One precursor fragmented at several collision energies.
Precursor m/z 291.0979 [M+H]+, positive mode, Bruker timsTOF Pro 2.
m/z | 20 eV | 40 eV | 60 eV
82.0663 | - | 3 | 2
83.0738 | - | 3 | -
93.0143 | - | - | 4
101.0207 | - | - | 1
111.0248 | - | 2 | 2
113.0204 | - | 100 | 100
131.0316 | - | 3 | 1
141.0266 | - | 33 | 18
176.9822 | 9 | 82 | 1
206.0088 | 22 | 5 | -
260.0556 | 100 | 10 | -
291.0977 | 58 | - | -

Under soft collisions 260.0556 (C11H12F2NO2S+) leads; under hard collisions 113.0204 (C6H3F2+) leads.
{"formula": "C12H16F2N2O2S", "smiles": "Fc1cc(S(=O)(=O)N2CCCC(NC)C2)ccc1F"}
